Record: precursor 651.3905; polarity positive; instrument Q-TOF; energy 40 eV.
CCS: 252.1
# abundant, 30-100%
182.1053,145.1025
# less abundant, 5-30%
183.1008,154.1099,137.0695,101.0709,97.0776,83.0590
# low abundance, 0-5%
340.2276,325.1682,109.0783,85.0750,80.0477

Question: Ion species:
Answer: [2M+H]+
Question: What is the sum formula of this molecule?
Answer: C18H23N5O
Question: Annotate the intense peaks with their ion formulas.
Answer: 182.1053 C7H12N5O+, 154.1099 C6H12N5+, 145.1025 C11H13+, 101.0709 C4H9N2O+, 97.0776 C5H9N2+, 85.0750 C4H9N2+, 83.0590 C4H7N2+, 80.0477 C5H6N+
Question: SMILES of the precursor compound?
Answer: C1CNC(=O)CN1Cc1cn(C2CCCc3ccc(C)cc32)nn1
